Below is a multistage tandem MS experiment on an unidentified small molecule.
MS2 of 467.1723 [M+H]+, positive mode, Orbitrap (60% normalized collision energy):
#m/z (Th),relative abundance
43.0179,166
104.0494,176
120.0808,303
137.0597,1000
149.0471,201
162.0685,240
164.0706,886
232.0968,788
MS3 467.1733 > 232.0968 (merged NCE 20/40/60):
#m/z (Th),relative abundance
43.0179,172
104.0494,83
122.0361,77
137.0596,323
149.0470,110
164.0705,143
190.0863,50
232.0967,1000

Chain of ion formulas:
C24H24FN4O5+ -(C11H10FN3O2)-> C13H14NO3+
- Provide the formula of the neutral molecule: C24H23FN4O5
- Structure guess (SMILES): COc1cccc(-c2nc(COC(=O)c3nnn(-c4ccc(C)c(F)c4)c3C)c(C)o2)c1OC
